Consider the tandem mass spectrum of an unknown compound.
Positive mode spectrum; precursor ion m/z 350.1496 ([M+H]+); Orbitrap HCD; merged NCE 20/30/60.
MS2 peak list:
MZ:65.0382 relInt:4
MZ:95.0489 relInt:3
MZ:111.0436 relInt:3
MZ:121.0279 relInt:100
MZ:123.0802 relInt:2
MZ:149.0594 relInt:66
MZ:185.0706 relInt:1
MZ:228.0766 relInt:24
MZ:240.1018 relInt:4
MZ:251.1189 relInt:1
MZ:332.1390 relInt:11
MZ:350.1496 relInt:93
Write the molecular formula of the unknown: C20H19N3O3. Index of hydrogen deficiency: 13. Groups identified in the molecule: amide, benzene ring. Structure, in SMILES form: CCOc1ccc(C(=O)Nc2ccc(Oc3ccc(C)nn3)cc2)cc1.
